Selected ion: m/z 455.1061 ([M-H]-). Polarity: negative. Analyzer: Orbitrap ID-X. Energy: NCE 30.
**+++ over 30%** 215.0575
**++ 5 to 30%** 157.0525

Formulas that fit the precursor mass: C21H21ClN6O2S (-0.3 ppm), C15H22F2N4O8S (+1.6 ppm), C12H29ClN4O8S2 (+4.0 ppm), C17H29ClN2O6S2 (-4.8 ppm); 183 CHNOPSFCl formulas within 5 ppm. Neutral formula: C21H21ClN6O2S. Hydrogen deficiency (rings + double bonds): 14. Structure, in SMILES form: c1(-c2nn[nH]n2)ccccc1-c1ccc(Cn2c(CCCC)nc(Cl)c2C(=O)OC)s1.
